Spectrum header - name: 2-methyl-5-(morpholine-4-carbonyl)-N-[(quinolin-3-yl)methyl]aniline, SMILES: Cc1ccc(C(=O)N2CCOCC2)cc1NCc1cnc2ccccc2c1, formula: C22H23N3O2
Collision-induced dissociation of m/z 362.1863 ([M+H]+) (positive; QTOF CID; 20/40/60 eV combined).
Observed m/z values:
* 115.0548|6
* 142.0657|30
* 143.0731|17
* 232.1096|13
* 233.1194|12
* 247.1234|6
* 275.1190|100
* 362.1866|38
Ion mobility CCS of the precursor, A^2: 184.7
